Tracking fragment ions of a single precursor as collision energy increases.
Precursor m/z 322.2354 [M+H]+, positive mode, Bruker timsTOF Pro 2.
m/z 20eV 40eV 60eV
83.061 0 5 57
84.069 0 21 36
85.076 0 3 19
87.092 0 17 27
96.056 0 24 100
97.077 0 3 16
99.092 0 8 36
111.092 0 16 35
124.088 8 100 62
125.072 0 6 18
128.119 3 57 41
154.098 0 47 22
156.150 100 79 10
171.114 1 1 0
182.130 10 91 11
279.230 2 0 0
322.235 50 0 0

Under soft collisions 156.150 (C8H18N3+) leads; under hard collisions 96.056 (C4H6N3+) leads.
Q: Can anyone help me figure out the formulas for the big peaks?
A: 182.130 C9H16N3O+; 156.150 C8H18N3+; 154.098 C7H12N3O+; 128.119 C6H14N3+; 125.072 C6H9N2O+; 124.088 C6H10N3+; 111.092 C6H11N2+; 99.092 C5H11N2+
Q: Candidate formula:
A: C15H27N7O
Q: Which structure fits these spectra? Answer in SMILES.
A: n1(CC)nc(C)c(CNC(=O)N2CCC(N3CCNCC3)C2)n1
Q: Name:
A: N-[(2-ethyl-5-methyl-2H-1,2,3-triazol-4-yl)methyl]-3-(piperazin-1-yl)pyrrolidine-1-carboxamide
